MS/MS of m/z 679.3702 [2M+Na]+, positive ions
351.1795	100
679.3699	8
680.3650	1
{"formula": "C18H24N4O2", "rdbe": "9", "instrument": "Bruker timsTOF Pro 2", "collision_energy": "20 eV", "ccs": "262.4"}
